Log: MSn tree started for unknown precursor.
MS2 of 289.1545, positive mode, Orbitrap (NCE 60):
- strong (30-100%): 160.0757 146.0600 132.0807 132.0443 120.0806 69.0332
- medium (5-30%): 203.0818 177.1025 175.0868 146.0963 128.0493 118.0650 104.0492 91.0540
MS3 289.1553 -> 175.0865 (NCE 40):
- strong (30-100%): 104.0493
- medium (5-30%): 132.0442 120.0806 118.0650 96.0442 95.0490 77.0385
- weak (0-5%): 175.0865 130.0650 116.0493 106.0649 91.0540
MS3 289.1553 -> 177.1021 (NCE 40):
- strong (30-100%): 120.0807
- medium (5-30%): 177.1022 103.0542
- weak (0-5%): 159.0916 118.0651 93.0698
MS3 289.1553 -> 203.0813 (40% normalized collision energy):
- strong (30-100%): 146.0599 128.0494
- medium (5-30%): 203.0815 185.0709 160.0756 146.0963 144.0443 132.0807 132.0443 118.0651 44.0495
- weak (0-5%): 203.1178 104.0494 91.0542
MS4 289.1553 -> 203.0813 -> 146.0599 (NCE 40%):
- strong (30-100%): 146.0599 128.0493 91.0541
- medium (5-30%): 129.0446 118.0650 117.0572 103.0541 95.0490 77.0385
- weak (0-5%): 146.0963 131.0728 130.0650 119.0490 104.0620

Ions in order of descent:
C16H21N2O3+ -(C6H10O2)-> C10H11N2O+
C16H21N2O3+ -(C6H8O2)-> C10H13N2O+
C16H21N2O3+ -(C5H10O)-> C11H11N2O2+ -(C2H3NO)-> C9H8NO+
Q: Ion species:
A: [M+H]+
Q: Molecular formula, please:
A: C16H20N2O3
Q: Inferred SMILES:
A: CC1OCCC1C(=O)Nc1ccc2c(c1)C(=O)N(C)CC2
